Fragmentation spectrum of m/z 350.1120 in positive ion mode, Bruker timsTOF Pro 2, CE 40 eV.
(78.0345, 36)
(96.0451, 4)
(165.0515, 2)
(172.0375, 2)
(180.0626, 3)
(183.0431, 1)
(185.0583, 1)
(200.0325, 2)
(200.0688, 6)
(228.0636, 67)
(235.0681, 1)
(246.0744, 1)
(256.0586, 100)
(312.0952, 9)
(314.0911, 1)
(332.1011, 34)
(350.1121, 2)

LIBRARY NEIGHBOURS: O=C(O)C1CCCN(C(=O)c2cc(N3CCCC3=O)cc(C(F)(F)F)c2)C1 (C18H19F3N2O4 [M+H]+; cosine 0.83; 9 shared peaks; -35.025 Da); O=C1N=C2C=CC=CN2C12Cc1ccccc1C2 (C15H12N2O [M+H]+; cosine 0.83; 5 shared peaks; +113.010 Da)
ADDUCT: [M+H]+
NEUTRAL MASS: 349.1038
FORMULA: C17H14F3N3O2
FRAGMENTS: 332.1011 C17H13F3N3O+, 256.0586 C12H9F3NO2+, 228.0636 C11H9F3NO+, 200.0688 C10H9F3N+
RDBE: 11
SMILES: c1c(C(=O)Nc2ccccn2)cc(C(F)(F)F)cc1N1CCCC1=O
